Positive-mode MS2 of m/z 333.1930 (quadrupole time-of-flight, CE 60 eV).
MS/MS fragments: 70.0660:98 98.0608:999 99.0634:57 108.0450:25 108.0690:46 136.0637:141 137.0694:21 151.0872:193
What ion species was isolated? [M+H]+. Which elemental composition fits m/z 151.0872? C8H11N2O+. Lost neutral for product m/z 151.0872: C9H14N2O2. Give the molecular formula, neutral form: C17H24N4O3. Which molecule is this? 5-{2-[4-(5-methoxypyridin-2-yl)piperazin-1-yl]-2-oxoethyl}-1-methylpyrrolidin-2-one. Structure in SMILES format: COc1ccc(N2CCN(C(=O)CC3CCC(=O)N3C)CC2)nc1.
